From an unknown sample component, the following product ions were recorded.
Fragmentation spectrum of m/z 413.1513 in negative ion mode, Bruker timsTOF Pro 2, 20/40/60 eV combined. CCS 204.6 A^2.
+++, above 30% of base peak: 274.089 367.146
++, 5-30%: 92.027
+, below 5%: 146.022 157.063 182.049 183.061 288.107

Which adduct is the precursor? [M+HCOO]-
Assigned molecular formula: C24H20N2O2
Output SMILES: O=C(NCc1ccc2ccccc2c1)c1cccc(OCc2cccnc2)c1
Name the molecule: N-[(naphthalen-2-yl)methyl]-3-[(pyridin-3-yl)methoxy]benzamide
